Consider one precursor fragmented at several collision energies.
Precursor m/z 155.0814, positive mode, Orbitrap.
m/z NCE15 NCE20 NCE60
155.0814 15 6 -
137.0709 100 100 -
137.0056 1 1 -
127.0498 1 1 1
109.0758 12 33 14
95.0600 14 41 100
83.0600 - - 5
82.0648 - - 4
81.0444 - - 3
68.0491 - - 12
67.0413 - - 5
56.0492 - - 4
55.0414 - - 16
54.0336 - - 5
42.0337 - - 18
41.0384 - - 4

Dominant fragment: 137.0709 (C7H9N2O+) at low energy, 95.0600 (C5H7N2+) at high energy.
{"adduct": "[M+H]+", "fragments": "137.0709 C7H9N2O+; 109.0758 C6H9N2+; 95.0600 C5H7N2+", "formula": "C7H10N2O2", "smiles": "Cn1ccc(CCC(=O)O)n1"}
